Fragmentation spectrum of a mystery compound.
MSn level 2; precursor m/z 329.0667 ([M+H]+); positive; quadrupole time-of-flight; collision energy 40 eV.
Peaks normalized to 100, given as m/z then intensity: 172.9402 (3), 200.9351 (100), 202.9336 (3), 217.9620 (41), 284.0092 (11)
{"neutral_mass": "328.0587", "formula": "C14H18BrFN2O", "smiles": "CN(C)C1CCCC1NC(=O)c1cc(Br)ccc1F"}
